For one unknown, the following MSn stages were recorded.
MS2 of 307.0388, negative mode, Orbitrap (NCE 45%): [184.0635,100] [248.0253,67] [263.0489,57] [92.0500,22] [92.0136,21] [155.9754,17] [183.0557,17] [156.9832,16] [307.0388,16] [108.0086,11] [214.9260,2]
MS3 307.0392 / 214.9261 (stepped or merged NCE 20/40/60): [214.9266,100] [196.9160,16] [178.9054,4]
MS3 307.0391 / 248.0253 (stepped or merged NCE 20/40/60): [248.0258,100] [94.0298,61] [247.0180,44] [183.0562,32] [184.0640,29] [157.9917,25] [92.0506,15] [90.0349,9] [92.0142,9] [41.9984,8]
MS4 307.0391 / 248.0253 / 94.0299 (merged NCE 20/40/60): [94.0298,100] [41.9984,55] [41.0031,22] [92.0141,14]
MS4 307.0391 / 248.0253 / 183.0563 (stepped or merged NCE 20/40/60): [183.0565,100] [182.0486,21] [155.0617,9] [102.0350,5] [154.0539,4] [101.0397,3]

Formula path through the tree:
C13H11N2O5S-, minus C2H3O2 gives C11H8N2O3S-, minus C6H4NO2S gives C5H4NO-
{"adduct": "[M-H]-", "formula": "C13H12N2O5S", "smiles": "COc1ccc(S(=O)(=O)Nc2ccc(C(=O)O)cc2)cn1"}
